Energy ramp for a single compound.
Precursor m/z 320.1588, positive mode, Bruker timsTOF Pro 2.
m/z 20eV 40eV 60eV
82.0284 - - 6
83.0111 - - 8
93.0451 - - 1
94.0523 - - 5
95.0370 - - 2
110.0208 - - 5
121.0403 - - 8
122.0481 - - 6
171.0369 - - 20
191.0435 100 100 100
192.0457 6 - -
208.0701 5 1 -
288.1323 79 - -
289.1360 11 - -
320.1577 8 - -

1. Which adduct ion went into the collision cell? [M+H]+
2. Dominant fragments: 288.1323 C13H17F3N3O+; 191.0435 C7H6F3N2O+; 171.0369 C7H5F2N2O+
3. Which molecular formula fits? C14H20F3N3O2
4. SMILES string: COC1(C(C)NC(=O)c2cn(CC(F)(F)F)nc2C)CCC1
